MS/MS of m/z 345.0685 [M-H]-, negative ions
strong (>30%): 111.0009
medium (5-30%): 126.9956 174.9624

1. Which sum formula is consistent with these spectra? C14H19ClN2O4S
2. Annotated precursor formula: C14H18ClN2O4S-
3. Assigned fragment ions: 174.9624 C6H4ClO2S-; 111.0009 C6H4Cl-
4. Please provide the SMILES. CC1(C)CC1NC(=O)C(CO)NS(=O)(=O)c1ccc(Cl)cc1
5. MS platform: Bruker timsTOF Pro 2
6. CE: 60 eV
7. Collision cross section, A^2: 178.1
